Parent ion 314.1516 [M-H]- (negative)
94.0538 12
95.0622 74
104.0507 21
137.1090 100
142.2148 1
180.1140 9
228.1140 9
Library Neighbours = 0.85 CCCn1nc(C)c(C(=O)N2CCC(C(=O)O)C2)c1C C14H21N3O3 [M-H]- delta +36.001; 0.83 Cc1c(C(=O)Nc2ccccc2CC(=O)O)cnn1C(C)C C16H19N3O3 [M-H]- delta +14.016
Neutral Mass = 315.1583
Formula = C17H21N3O3
Smiles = CCCn1nc(C)c(C(=O)NCc2cccc(C(=O)O)c2)c1C
Instrument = Bruker timsTOF Pro 2
Collision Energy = 40 eV
Ccs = 189.0
